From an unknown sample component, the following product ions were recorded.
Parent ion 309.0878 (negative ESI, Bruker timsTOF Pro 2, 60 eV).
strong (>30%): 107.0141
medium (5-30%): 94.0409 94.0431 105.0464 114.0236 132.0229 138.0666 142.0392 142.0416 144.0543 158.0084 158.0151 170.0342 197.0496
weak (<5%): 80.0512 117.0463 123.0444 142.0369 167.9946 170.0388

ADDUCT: [M-H]-
NEUTRAL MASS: 310.0945
FRAGMENTS: 197.0496 C9H10ClN2O-, 138.0666 C6H8N3O-, 105.0464 C6H5N2-, 94.0409 C4H4N3-, 80.0512 C5H6N-
FORMULA: C12H15ClN6O2
SMILES: COc1ncc(Cl)c(N2CC(OC)C(c3c[nH]nn3)C2)n1
